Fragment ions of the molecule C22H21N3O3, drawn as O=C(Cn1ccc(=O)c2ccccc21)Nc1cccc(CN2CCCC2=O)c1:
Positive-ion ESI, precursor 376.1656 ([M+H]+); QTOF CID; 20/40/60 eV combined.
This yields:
91.0549 = 0.08 C7H7+
118.0659 = 0.19 C8H8N+
130.0659 = 0.06 C9H8N+
132.0452 = 0.20 C8H6NO+
146.0609 = 0.41 C9H8NO+
158.0610 = 0.06 C10H8NO+
159.0685 = 0.08 C10H9NO+
186.0555 = 0.04 C11H8NO2+
245.1077 = 0.08 C17H13N2+
263.1182 = 0.09 C17H15N2O+
291.1121 = 0.04 C18H15N2O2+
376.1664 = 1.00 C22H22N3O3+
